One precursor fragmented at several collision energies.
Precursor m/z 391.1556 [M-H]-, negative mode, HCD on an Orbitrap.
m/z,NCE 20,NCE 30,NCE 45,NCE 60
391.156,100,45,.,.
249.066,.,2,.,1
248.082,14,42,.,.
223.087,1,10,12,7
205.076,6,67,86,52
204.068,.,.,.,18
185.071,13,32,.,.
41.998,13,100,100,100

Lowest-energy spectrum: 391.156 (C25H19N4O-) on top. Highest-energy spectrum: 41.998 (CNO-) on top.
Determine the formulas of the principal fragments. 248.082 C15H10N3O-; 205.076 C14H9N2-; 204.068 C14H8N2-; 185.071 C11H9N2O-; 41.998 CNO-
Formula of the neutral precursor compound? C25H20N4O
What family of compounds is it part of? Quinoline carboxamides
What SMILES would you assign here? O=C(NCCc1c[nH]c2ccccc12)c1cc(-c2cccnc2)nc2ccccc12
